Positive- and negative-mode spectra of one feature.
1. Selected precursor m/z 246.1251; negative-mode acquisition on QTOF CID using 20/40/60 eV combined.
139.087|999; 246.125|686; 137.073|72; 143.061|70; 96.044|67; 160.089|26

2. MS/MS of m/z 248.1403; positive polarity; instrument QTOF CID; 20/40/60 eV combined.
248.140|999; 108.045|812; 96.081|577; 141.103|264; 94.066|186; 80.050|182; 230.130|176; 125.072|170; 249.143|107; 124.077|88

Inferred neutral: 247.1324 from 246.1251 as [M-H]-; 247.1330 from 248.1403 as [M+H]+
Formula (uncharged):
C13H17N3O2
Fragment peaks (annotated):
from the [M+H]+ precursor, 141.103 C7H13N2O+; 108.045 C6H6NO+; 96.081 C6H10N+; 94.066 C6H8N+; 80.050 C5H6N+
Molecule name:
rac-(1R,5R)-N-[(2-oxo-1,2-dihydropyridin-3-yl)methyl]-3-azabicyclo[3.2.0]heptane-1-carboxamide
Structure, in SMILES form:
O=C(NCc1ccc[nH]c1=O)C12CCC1CNC2
